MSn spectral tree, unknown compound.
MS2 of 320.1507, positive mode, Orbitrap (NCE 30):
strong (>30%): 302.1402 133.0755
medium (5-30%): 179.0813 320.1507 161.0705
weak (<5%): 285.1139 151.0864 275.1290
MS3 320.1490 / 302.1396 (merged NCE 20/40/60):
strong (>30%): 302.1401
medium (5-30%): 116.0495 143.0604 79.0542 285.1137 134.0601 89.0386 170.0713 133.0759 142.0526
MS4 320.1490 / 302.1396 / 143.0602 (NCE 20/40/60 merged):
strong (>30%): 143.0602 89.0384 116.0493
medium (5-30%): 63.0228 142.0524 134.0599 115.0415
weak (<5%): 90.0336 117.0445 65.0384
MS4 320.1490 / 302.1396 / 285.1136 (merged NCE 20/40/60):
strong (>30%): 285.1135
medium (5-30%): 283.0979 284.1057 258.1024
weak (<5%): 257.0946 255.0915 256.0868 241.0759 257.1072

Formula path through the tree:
C18H18N5O+, minus H2O gives C18H16N5+, minus C9H9N3 gives C9H7N2+
C18H18N5O+, minus H2O gives C18H16N5+, minus H3N gives C18H13N4+
Q: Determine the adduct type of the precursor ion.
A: [M+H]+
Q: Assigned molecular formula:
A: C18H17N5O
Q: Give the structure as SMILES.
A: c1cc(NC(=O)c2ncnc3c2CCCC3)cc(-c2ccn[nH]2)c1
